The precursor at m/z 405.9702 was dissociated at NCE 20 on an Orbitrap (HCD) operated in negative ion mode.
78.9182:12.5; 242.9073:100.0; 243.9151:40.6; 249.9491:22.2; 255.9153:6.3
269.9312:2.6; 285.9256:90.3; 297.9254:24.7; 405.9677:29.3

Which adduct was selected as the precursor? [M-H]-
Identify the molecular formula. C14H15BrClNO6
How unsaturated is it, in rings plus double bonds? 7
Substructure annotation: alcohol, glycoside, benzene ring, indole, aryl chloride, aryl bromide
Proposed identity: X-Gal
2D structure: OCC1OC(Oc2c[nH]c3ccc(Br)c(Cl)c23)C(O)C(O)C1O
